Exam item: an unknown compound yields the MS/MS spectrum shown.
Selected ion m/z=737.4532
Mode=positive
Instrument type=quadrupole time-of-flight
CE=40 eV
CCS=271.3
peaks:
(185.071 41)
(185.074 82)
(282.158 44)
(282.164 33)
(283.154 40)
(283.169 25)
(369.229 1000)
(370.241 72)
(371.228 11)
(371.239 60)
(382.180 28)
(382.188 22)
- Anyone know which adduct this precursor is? [2M+H]+
- Formula: C21H28N4O2
- Resolved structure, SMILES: O=C(c1cnn(Cc2ccccc2)c1)N1CCC(CN2CCOCC2)CC1
